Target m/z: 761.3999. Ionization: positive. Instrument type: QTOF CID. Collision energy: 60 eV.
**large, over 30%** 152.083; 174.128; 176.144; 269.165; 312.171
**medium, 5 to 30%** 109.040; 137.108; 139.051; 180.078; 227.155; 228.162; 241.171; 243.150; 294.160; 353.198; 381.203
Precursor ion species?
[2M+H]+
Which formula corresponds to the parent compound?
C20H24N6O2
Which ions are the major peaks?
381.203 C20H25N6O2+, 176.144 C12H18N+, 174.128 C12H16N+, 109.040 C5H5N2O+
Can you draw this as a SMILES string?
Cc1nnc(Cn2nnc(C(=O)N3CCC(Cc4ccccc4)CC3)c2C)o1
